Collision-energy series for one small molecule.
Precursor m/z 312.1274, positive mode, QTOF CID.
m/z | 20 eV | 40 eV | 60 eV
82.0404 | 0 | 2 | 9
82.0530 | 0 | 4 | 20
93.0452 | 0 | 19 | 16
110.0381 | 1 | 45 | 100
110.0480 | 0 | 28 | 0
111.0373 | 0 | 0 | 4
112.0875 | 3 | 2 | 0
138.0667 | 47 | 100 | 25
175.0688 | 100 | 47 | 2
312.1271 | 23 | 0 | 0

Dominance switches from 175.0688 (C7H9F2N2O+) to 110.0381 (C6H5FN+) across the collision energy range.
{"adduct": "[M+H]+", "fragments": "175.0688 C7H9F2N2O+, 138.0667 C6H8N3O+, 110.0381 C6H5FN+, 93.0452 C5H5N2+, 82.0530 C4H6N2+", "formula": "C13H15F2N5O2", "name": "1-[6-(2,2-difluoroethoxy)pyridin-2-yl]-3-(1-ethyl-1H-pyrazol-4-yl)urea", "smiles": "CCn1cc(NC(=O)Nc2cccc(OCC(F)F)n2)cn1"}
